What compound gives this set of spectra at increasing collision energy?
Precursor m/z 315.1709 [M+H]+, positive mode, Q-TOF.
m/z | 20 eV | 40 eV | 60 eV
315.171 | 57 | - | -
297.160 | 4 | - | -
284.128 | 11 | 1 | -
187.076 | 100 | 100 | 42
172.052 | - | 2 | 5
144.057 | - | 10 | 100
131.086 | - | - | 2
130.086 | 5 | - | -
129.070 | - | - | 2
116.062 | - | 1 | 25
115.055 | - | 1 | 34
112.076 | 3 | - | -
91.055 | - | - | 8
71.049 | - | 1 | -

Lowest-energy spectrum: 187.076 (C12H11O2+) on top. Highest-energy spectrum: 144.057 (C10H8O+) on top.
{"fragments": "284.128 C17H18NO3+; 187.076 C12H11O2+; 144.057 C10H8O+; 116.062 C9H8+; 115.055 C9H7+", "formula": "C18H22N2O3", "name": "N-(1-methyl-6-oxopiperidin-3-yl)-5-(propan-2-yl)-1-benzofuran-3-carboxamide", "smiles": "CC(C)c1ccc2occ(C(=O)NC3CCC(=O)N(C)C3)c2c1"}
